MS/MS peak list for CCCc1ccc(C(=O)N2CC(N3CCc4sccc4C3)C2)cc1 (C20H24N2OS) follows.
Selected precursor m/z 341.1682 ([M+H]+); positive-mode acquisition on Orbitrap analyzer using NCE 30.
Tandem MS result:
# mz  Relative
147.0804  100
178.0686  60
231.1494  40
138.0371  10
341.1651  6
152.0527  6
150.1026  4
312.1421  3
